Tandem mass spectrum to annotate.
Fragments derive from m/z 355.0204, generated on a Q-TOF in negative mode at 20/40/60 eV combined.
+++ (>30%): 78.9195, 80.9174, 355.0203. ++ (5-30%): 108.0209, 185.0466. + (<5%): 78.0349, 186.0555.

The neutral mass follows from [M-H]- as 355.0204 + 1.0073 = 356.0277 Da.
The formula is C16H13BrN4O (+1.1 ppm, RDBE 12).
Given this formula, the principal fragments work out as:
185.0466 C9H5N4O-, loss of C7H7Br
108.0209 C4H2N3O-, loss of C12H10BrN
78.9195 Br-, loss of C16H12N4O; bromide
Proposed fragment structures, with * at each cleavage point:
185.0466 *n1nccc1NC(=O)c1cccnc1
108.0209 *C(=O)Nc1ccnn1*
The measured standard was N-{1-[(2-bromophenyl)methyl]-1H-pyrazol-5-yl}pyridine-3-carboxamide (C16H13BrN4O), SMILES O=C(Nc1ccnn1Cc1ccccc1Br)c1cccnc1.
